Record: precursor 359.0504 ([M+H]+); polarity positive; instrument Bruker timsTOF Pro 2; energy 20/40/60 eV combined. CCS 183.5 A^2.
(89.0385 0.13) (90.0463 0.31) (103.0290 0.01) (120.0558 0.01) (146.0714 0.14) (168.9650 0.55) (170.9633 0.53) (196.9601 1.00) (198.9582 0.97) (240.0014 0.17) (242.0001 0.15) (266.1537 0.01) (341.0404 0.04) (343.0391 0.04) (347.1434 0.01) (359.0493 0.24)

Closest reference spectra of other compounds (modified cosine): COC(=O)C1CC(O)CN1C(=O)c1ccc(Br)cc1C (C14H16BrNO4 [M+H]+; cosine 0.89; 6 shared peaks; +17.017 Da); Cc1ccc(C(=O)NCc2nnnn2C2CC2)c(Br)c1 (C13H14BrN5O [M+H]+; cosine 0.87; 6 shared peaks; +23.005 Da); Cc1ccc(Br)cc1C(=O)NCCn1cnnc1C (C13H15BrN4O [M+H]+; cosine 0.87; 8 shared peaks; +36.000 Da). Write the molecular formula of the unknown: C16H15BrN4O. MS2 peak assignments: 196.9601 C8H6BrO+; 168.9650 C7H6Br+; 90.0463 C7H6+. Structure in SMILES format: Cc1ccc(Br)cc1C(=O)NCCNc1ccc(C#N)cn1.
